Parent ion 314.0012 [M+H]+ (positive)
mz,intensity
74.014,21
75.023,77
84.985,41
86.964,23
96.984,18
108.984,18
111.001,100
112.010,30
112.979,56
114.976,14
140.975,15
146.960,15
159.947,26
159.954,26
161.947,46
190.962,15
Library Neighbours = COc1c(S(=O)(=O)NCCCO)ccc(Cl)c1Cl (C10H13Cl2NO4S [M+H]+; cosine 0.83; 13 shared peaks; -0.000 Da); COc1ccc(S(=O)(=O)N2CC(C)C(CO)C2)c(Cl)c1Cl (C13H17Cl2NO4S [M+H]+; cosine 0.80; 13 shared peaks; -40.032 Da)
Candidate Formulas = C10H13Cl2NO4S (-1.0 ppm), C11H2F3N3O5 (-2.3 ppm), C14H4ClF4NO (+6.9 ppm); 72 CHNOPSFCl formulas within 10 ppm
Formula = C10H13Cl2NO4S
Groups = alcohol; methoxy; sulfonamide; benzene ring; aryl chloride
Smiles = C(NS(=O)(=O)c1ccc(Cl)c(Cl)c1OC)C(C)O
Instrument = Bruker timsTOF Pro 2
Collision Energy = 60 eV
Ccs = 161.2
